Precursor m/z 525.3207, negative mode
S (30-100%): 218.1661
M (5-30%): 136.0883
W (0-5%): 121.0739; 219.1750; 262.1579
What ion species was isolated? [2M-H]-
Which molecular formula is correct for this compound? C14H21N3O2
Resolved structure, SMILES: CC(C)c1nccc(N2CCCCC2CC(=O)O)n1
Instrument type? Bruker timsTOF Pro 2
CE: 60 eV
Collision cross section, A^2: 244.0
